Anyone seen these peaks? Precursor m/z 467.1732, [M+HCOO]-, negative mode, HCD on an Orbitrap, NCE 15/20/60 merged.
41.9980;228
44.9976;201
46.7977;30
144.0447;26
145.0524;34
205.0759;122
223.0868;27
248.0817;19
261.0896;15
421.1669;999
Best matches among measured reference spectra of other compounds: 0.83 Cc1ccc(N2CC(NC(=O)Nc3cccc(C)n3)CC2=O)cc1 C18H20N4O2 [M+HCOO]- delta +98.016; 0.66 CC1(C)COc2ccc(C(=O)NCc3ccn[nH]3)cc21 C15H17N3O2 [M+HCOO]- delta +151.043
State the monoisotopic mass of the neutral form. 422.1743
Candidate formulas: C26H22N4O2 (+1.7 ppm), C14H26N6O9 (-2.7 ppm), C16H34ClF2N2O2PS (+3.5 ppm); 81 CHNOPSFCl formulas within 5 ppm
Which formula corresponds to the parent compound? C26H22N4O2
Q: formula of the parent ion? C27H23N4O4-
Write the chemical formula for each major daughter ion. 421.1669 C26H21N4O2-; 41.9980 CNO-
Neutral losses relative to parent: CH2O2 (formic acid from the adduct) to 421.1669
Molecule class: Organoheterocyclic compounds > Quinolines and derivatives
What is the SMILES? COc1ccc2[nH]cc(CCNC(=O)c3cc(-c4ccccn4)nc4ccccc34)c2c1
Which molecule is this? N-[2-(5-METHOXY-1H-INDOL-3-YL)ETHYL]-2-(PYRIDIN-2-YL)QUINOLINE-4-CARBOXAMIDE
